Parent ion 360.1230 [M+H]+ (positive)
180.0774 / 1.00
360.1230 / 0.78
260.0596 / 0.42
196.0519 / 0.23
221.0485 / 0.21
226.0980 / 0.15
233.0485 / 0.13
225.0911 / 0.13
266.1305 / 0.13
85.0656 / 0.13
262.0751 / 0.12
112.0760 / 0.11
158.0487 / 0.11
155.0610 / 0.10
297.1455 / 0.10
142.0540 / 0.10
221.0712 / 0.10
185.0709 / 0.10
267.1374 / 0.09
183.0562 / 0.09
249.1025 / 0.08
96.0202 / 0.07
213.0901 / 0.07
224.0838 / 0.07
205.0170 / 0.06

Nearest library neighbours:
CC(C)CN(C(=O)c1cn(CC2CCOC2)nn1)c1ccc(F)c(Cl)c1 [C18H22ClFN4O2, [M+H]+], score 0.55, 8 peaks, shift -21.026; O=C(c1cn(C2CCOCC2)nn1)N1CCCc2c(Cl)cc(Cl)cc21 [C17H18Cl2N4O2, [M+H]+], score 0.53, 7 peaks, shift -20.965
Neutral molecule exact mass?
359.1149
Which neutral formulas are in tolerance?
C17H18ClN5O2 (+2.3 ppm), C16H18N5O3P (+2.8 ppm), C16H26NO2PS2 (+4.1 ppm), C11H18F4N5O2P (+6.4 ppm); 89 CHNOPSFCl formulas within 10 ppm
MolecularFormula:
C17H18ClN5O2
Peak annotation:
205.0170 C10H6ClN2O+, 180.0774 C8H10N3O2+, 155.0610 C10H7N2+, 85.0656 C5H9O+
Which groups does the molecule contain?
amide; nitrile; benzene ring; aryl chloride
What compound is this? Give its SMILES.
CCN(C(=O)c1cn(CC2(C)COC2)nn1)c1ccc(C#N)c(Cl)c1
Instrument:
Bruker timsTOF Pro 2
CE:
20/40/60 eV combined
CCS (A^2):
181.0
